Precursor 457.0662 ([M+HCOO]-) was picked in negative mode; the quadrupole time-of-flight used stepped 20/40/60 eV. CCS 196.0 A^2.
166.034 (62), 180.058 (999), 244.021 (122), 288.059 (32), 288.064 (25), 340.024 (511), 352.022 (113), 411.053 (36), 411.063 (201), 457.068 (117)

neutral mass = 412.0682
candidate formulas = C18H21ClN2O3S2 (-0.5 ppm), C18H12F4N2O5 (-0.6 ppm), C21H9FN6O3 (-9.8 ppm); 279 CHNOPSFCl formulas within 10 ppm
formula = C18H21ClN2O3S2
precursor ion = C19H22ClN2O5S2-
neutral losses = CH2O2 (formic acid from the adduct) to 411.063
smiles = CC(=O)NCCc1ccc(S(=O)(=O)N2CC(C)(C)c3c(Cl)cccc32)s1
